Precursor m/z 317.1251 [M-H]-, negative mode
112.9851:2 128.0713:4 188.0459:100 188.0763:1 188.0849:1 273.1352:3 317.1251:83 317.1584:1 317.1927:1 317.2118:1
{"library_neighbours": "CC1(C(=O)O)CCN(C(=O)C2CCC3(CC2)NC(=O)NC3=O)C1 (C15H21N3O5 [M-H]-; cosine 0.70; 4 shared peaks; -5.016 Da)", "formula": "C15H18N4O4", "precursor_ion": "C15H17N4O4-", "rdbe": "9", "smiles": "Cc1nc2cc[nH]n2c(=O)c1CC(=O)N1CCCC(C(=O)O)C1", "instrument": "Orbitrap ID-X", "collision_energy": "NCE 20%"}
